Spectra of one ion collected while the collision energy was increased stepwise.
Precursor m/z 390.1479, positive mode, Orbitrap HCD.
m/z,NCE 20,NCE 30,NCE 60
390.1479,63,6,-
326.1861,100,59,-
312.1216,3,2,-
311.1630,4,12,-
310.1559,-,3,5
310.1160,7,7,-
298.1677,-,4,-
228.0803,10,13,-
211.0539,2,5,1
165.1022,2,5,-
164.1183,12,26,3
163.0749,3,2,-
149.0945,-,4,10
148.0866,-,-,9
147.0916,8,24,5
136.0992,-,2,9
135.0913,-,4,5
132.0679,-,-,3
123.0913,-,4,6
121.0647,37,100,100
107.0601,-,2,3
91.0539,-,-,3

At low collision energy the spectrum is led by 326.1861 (C19H24N3O2+); at high energy, 121.0647 (C8H9O+) takes over.
1. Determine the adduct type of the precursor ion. [M+H]+
2. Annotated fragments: 326.1861 C19H24N3O2+, 311.1630 C18H21N3O2+, 228.0803 C9H14N3O2S+, 164.1183 C9H14N3+, 147.0916 C9H11N2+, 121.0647 C8H9O+
3. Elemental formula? C19H23N3O4S
4. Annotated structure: COc1ccc(CCC(=O)Nc2cc3c(cc2C)N(C)S(=O)(=O)N3C)cc1
